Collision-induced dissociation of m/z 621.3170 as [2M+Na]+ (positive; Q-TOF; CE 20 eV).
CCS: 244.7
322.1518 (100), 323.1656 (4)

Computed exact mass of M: 299.1634. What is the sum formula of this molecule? C17H21N3O2. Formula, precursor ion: C34H42N6NaO4+. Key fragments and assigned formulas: 322.1518 C17H21N3NaO2+.
